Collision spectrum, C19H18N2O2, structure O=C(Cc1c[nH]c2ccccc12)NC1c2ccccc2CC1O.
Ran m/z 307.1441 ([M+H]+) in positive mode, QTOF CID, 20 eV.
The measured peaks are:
130.066 100 C9H8N+
132.081 3 C9H10N+
133.066 71 C9H9O+
158.061 18 C10H8NO+
175.087 82 C10H11N2O+
244.112 11
262.122 7 C18H16NO+
289.133 8 C19H17N2O+
307.145 3 C19H19N2O2+
